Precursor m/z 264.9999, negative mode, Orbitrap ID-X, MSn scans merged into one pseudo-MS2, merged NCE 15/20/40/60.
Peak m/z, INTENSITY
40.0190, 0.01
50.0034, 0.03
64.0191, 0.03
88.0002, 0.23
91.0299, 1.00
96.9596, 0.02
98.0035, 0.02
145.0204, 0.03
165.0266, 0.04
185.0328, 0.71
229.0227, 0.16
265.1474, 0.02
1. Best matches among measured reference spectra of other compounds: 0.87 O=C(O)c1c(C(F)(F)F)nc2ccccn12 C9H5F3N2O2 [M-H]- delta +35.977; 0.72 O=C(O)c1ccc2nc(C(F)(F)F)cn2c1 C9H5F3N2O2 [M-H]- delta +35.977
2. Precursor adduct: [M+Cl]-
3. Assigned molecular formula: C9H5F3N2O2
4. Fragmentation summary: 229.0227 C9H4F3N2O2-, 185.0328 C8H4F3N2-, 165.0266 C8H3F2N2-
5. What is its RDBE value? 7
6. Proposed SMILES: O=C(O)c1cccn2cc(C(F)(F)F)nc12
